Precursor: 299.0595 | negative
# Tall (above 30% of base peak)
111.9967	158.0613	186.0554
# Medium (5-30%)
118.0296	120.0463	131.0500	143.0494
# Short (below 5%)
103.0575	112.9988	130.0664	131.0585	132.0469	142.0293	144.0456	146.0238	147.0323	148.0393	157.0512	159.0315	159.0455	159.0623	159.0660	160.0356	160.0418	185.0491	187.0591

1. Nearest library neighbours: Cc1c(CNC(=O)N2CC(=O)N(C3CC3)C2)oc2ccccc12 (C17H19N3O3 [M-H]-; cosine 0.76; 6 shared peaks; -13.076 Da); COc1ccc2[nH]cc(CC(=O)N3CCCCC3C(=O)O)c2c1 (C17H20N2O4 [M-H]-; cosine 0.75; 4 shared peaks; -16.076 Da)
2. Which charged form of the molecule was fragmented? [M-H]-
3. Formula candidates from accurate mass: C16H13ClN2O2 (+0.7 ppm), C7H14F5N2O3P (+1.9 ppm), C9H10ClFN8O (+5.9 ppm), C17H8N4O2 (+6.8 ppm), C12H17N2O3PS (-9.9 ppm); 56 CHNOPSFCl formulas within 10 ppm
4. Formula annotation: C16H13ClN2O2
5. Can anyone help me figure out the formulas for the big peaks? 186.0554 C11H8NO2-; 158.0613 C10H8NO-; 143.0494 C10H7O-; 118.0296 C7H4NO-; 111.9967 C5H3ClN-
6. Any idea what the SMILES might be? C#CCOc1cccc(CNC(=O)c2ccncc2Cl)c1
7. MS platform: Bruker timsTOF Pro 2
8. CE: stepped 20/40/60 eV
9. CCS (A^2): 171.8
